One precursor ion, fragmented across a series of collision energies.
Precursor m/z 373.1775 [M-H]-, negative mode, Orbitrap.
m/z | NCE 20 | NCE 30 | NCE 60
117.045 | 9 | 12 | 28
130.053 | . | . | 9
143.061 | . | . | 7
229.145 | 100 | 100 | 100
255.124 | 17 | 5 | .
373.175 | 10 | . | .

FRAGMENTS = 255.124 C14H15N4O-, 229.145 C13H17N4-, 117.045 C7H5N2-
FORMULA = C21H22N6O
CLASS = Benzenoids > Benzene and substituted derivatives > N-phenylureas
NAME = Glasdegib
SMILES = CN1CCC(NC(=O)Nc2ccc(C#N)cc2)CC1c1nc2ccccc2[nH]1
